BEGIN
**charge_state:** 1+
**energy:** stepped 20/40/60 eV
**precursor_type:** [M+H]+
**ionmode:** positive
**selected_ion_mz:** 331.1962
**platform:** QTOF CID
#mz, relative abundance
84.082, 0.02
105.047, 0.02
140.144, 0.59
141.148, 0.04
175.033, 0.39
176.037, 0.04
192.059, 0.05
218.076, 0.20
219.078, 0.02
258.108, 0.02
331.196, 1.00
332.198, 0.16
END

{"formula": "C18H26N4S", "smiles": "c1cccc(-c2nc(CNC3CC(C)(C)NC(C)(C)C3)cs2)n1"}
